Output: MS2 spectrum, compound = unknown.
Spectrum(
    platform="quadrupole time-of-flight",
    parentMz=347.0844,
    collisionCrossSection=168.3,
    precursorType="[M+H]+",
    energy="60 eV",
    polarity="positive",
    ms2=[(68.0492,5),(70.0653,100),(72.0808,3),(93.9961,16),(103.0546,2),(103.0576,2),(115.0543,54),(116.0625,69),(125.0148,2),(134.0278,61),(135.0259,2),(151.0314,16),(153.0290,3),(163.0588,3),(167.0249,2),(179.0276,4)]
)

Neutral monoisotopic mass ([M+H]+): 347.0844 - 1.0073 = 346.0771 Da
Of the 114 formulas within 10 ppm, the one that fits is C14H19ClN2O4S (+5.0 ppm, RDBE 6).
Going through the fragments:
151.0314 C9H8Cl+, loss of C5H12N2O4S
134.0278 C4H8NO2S+, loss of C10H12ClNO2
116.0625 C9H8+, loss of C5H12ClN2O4S
115.0543 C9H7+, loss of C5H13ClN2O4S
93.9961 CH4NO2S+, loss of C13H16ClNO2
70.0653 C4H8N+, loss of C10H12ClNO4S; pyrrolinium (proline/pyrrolidine immonium)
68.0492 C4H6N+, loss of C10H14ClNO4S
Fragment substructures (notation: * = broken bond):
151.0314 *CC(*)Cc1cccc(Cl)c1
134.0278 *S(=O)(=O)N1CCCC1
93.9961 *CNS(*)(=O)=O
70.0653 *N1CCCC1
Hit: 2-[(3-chlorophenyl)methyl]-3-[(pyrrolidine-1-sulfonyl)amino]propanoic acid, C14H19ClN2O4S, C(NS(=O)(=O)N1CCCC1)C(Cc1cccc(Cl)c1)C(=O)O
